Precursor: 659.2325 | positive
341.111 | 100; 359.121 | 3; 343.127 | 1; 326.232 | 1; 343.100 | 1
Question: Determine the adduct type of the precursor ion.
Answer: [2M+Na]+
Question: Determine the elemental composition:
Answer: C14H20F2N2O2S
Question: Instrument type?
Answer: Bruker timsTOF Pro 2
Question: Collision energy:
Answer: 40 eV
Question: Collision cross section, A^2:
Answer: 274.2
